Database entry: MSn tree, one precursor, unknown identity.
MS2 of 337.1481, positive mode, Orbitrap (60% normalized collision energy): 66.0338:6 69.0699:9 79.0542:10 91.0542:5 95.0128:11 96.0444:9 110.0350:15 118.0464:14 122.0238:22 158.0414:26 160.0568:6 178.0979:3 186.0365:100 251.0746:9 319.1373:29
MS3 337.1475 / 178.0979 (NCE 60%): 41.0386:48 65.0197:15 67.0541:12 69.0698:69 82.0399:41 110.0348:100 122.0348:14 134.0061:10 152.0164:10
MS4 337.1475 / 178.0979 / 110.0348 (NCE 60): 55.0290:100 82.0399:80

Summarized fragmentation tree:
C16H19F2N4O2+, minus C7H7F2NO gives C9H12N3O+, minus C5H8 gives C4H4N3O+
1. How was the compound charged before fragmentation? [M+H]+
2. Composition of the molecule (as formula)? C16H18F2N4O2
3. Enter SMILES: O=C(Nc1cc(C2CCCC2)[nH]n1)c1ccc(OCC(F)F)nc1
